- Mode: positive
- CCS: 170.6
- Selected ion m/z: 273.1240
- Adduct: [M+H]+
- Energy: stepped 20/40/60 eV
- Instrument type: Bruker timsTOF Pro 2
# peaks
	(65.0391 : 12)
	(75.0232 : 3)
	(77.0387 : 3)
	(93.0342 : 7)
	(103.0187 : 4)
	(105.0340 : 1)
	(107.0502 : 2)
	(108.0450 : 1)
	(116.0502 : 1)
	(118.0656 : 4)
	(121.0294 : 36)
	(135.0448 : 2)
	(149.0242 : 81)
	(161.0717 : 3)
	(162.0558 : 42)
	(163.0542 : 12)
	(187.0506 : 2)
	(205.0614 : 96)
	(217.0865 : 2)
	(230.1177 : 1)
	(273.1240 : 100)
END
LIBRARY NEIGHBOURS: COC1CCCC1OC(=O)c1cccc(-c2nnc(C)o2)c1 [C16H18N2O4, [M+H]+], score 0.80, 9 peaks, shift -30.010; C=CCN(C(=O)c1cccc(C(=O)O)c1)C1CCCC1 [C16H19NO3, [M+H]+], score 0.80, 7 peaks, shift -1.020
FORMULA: C15H16N2O3
PRECURSOR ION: C15H17N2O3+
DIAGNOSTIC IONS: 77.0387 = phenyl
NAME: 3-methylbut-3-en-1-yl 4-(5-methyl-1,3,4-oxadiazol-2-yl)benzoate
SMILES: C=C(C)CCOC(=O)c1ccc(-c2nnc(C)o2)cc1
